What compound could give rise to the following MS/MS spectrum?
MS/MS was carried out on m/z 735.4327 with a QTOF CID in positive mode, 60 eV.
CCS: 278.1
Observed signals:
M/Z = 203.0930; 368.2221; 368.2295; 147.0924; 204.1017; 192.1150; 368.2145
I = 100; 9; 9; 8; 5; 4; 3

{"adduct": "[2M+H]+", "formula": "C19H25N7O", "smiles": "CCn1cc(C(=O)N2CCC(c3c[nH]nc3C)CC2)c(-c2cnn(C)c2)n1"}
